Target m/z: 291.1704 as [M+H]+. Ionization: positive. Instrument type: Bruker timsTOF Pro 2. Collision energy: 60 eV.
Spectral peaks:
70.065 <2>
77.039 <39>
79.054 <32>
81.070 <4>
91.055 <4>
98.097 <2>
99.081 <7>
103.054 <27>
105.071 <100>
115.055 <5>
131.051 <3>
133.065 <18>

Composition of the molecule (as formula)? C16H22N2O3
Give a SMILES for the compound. CC(NC(=O)NC1CCOc2ccccc21)C1CCCO1
